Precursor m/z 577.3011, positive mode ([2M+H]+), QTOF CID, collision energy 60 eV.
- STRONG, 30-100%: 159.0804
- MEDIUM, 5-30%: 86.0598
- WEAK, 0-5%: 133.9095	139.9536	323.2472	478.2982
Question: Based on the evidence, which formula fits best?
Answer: C16H20N2O3
Question: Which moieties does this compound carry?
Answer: amide; alcohol; secondary amine; benzene ring; pyrrolidine; furan
Question: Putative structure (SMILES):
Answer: c1(C(C)NC(=O)C2CC(O)CN2)oc2ccccc2c1C
